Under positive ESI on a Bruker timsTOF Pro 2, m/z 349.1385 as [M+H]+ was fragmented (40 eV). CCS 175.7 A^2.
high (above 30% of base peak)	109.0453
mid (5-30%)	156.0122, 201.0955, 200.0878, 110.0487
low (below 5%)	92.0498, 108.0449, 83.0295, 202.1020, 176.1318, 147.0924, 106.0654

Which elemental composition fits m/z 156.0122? C6H6NO2S+. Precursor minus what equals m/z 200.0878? C5H11NO2S. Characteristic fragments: 109.0453 = fluorobenzyl. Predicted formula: C18H21FN2O2S. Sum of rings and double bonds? 9. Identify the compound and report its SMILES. O=S(=O)(NC1CCCC1)c1ccc(NCc2ccc(F)cc2)cc1.
